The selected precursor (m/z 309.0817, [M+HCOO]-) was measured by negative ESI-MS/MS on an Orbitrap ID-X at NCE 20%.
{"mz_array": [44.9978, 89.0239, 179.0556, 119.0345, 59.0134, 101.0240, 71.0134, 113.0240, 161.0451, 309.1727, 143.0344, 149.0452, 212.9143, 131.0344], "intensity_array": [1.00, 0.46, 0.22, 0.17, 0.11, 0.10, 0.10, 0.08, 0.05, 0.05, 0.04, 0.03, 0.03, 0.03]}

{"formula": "C10H16O8", "name": "Kinsenoside", "smiles": "O=C1CC(OC2OC(CO)C(O)C(O)C2O)CO1"}
